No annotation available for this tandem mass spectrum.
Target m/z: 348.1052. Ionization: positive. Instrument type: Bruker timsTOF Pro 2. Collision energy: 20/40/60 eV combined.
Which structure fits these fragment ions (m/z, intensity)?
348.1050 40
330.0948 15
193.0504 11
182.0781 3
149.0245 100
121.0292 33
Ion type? [M+H]+. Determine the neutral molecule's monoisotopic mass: 347.0969. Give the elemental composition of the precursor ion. C18H16F2NO4+. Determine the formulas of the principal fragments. 330.0948 C18H14F2NO3+; 193.0504 C10H9O4+; 182.0781 C10H10F2N+. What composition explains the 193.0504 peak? C10H9O4+. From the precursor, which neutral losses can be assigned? H2O (water) to 330.0948. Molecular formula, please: C18H15F2NO4. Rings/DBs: 11. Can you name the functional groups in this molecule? carboxylic acid, amide, benzene ring, morpholine, aryl fluoride. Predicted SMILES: Fc1ccc(C2CN(C(=O)c3cccc(C(=O)O)c3)CCO2)cc1F.
